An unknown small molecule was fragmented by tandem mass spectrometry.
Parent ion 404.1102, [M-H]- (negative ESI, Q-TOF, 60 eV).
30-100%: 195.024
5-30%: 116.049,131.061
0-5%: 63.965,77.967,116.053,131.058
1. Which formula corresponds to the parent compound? C19H23N3O3S2
2. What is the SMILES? CC1Cc2cc(S(N)(=O)=O)ccc2N1CC(=O)N1CCCC1c1cccs1
3. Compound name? 2-methyl-1-{2-oxo-2-[2-(thiophen-2-yl)pyrrolidin-1-yl]ethyl}-2,3-dihydro-1H-indole-5-sulfonamide
